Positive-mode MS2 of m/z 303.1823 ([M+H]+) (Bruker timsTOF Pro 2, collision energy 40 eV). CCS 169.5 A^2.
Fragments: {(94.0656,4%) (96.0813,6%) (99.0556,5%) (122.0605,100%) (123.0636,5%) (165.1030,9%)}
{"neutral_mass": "302.1743", "precursor_ion": "C16H23N4O2+", "fragments": "165.1030 C9H13N2O+; 122.0605 C7H8NO+; 99.0556 C4H7N2O+; 96.0813 C6H10N+; 94.0656 C6H8N+", "formula": "C16H22N4O2", "rdbe": "8", "groups": "amide", "smiles": "Cc1nnc(CC2CCC(NC(=O)c3ccc(C)n3C)C2)o1"}
